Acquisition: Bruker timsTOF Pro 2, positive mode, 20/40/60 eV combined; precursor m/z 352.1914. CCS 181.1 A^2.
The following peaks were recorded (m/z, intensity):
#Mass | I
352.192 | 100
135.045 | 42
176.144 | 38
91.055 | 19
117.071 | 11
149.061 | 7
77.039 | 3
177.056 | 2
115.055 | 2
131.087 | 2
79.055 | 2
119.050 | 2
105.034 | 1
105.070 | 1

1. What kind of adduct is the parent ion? [M+H]+
2. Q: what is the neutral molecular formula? C22H25NO3
3. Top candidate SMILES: O=C(CCc1cccc2c1OCO2)N1CCCC1CCc1ccccc1
